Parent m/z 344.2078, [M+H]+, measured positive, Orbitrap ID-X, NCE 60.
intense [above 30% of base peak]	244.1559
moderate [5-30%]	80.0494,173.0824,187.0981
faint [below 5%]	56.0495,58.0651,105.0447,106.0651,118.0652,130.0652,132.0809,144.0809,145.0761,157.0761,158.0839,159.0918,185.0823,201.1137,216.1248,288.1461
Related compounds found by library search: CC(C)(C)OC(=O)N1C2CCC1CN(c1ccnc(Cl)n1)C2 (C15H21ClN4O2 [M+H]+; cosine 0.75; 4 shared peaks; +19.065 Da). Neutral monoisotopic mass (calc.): 343.2008. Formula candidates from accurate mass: C18H33NOS2 (+0.5 ppm), C18H25N5O2 (-0.9 ppm), C10H27ClFN9O (-1.7 ppm), C17H29NO6 (+3.0 ppm), C11H30FN7S2 (+5.0 ppm); 15 CHNOPSFCl formulas within 5 ppm. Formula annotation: C18H25N5O2. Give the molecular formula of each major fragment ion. 244.1559 C13H18N5+; 187.0981 C10H11N4+; 80.0494 C5H6N+. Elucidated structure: CC(C)(C)OC(=O)N1CCCN(c2cc(-c3ccncc3)[nH]n2)CC1.
